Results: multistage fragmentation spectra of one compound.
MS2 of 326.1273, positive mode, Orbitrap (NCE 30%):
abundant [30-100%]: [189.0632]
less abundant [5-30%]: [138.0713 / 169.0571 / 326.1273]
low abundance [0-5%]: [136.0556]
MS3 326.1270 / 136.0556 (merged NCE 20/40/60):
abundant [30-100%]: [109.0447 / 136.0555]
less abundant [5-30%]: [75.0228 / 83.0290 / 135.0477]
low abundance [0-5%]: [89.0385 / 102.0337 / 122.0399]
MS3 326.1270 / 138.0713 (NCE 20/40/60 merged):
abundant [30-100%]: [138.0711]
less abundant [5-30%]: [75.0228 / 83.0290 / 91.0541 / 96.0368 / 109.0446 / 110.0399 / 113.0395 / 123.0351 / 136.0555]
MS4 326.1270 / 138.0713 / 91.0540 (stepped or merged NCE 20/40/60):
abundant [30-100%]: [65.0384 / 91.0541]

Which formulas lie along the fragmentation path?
C16H16F4N3+, minus C8H9F3N2 gives C8H7FN+
C16H16F4N3+, minus C8H7F3N2 gives C8H9FN+, minus CH2FN gives C7H7+
Ionization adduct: [M+H]+. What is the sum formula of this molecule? C16H15F4N3. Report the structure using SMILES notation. Fc1ccc(N2CCN(c3ncccc3C(F)(F)F)CC2)cc1.
